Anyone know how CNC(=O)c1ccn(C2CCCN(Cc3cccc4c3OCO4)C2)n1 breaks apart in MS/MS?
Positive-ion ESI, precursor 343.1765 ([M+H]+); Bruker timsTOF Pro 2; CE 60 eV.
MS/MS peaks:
135.0452(1.00) / 77.0390(0.45) / 79.0548(0.20) / 105.0345(0.17)
Ion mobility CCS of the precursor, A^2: 178.2
